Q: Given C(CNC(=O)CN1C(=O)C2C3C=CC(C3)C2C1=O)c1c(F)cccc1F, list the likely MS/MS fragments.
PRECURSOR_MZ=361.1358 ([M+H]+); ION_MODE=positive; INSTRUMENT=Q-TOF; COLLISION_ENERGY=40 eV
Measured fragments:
m/z: 295.0894; 176.0712; 170.0779; 158.0783; 141.0515; 121.0453; 110.0238; 82.0284
Height: 25; 6; 11; 45; 99; 7; 100; 5
ann: C14H13F2N2O3+; C10H10NO2+; C9H10F2N+; C8H10F2N+; C8H7F2+; C8H6F+; C5H4NO2+; C4H4NO+
